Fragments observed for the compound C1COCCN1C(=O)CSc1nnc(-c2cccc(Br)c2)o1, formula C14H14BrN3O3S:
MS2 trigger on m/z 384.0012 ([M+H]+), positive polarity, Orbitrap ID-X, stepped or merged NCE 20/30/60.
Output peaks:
Ion m/z	236.9660	182.9438	296.9331	160.0427	180.9649	88.0755	102.0460	384.0016	132.0475	118.0318	100.0754	172.9594
Abundance	100	56	44	34	24	22	18	18	16	16	13	10
ion	-	-	C10H6BrN2O2S+	C6H10NO2S+	-	C4H10NO+	-	C14H15BrN3O3S+	C5H10NOS+	C4H8NOS+	C5H10NO+	-
